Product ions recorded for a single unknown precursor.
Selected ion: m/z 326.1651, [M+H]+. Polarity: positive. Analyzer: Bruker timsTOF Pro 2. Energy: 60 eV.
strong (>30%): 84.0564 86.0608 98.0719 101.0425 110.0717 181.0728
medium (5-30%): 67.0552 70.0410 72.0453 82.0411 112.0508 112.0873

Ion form [M+H]+; neutral M computed as 326.1651 - 1.0073 = 325.1578.
Taking C14H23N5O2S from the 30 candidates at 10 ppm (+1.8 ppm error, RDBE 6).
Main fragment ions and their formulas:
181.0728 C7H9N4O2+, loss of C7H15NS
112.0873 C5H10N3+, loss of C9H14N2O2S
112.0508 C4H6N3O+, loss of C10H18N2OS
110.0717 C5H8N3+, loss of C9H16N2O2S
101.0425 C5H9S+, loss of C9H15N5O2
98.0719 C4H8N3+, loss of C10H16N2O2S
86.0608 C4H8NO+, loss of C10H16N4OS
84.0564 C3H6N3+, loss of C11H18N2O2S
70.0410 C2H4N3+, loss of C12H20N2O2S
Rough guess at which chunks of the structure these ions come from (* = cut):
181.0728 *C(=O)N1CCOC(c2nncn2*)C1
112.0873 *C(*)c1nncn1CC
110.0717 *C(*)c1nncn1CC
101.0425 *CC1CCCS1
Output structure CCn1cnnc1C1CN(C(=O)NCC2CCCS2)CCO1, formula C14H23N5O2S.
